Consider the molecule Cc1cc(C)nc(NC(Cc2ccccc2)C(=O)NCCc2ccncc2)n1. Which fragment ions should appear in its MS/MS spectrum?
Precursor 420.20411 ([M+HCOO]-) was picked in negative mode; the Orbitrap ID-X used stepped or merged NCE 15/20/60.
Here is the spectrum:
Tall, > 30 % | 44.99755 92.04968 374.19629
Medium, 5–30 % | 251.11699 269.13873 122.07128 146.05955
